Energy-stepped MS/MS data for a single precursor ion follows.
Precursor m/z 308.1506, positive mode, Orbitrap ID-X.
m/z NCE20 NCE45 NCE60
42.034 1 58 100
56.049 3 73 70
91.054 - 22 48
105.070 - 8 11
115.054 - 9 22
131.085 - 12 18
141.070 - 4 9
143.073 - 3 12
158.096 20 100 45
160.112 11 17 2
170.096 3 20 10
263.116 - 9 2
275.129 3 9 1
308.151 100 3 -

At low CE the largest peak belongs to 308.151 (C17H18N5O+); by high CE, 42.034 (C2H4N+) is largest.
- Ion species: [M+H]+
- Which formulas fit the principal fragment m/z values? 160.112 C11H14N+; 158.096 C11H12N+; 143.073 C10H9N+; 131.085 C10H11+; 115.054 C9H7+; 105.070 C8H9+; 91.054 C7H7+; 56.049 C3H6N+
- What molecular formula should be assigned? C17H17N5O
- Give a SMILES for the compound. c1ccc(C2(c3nc(-c4ccncn4)no3)CCNCC2)cc1
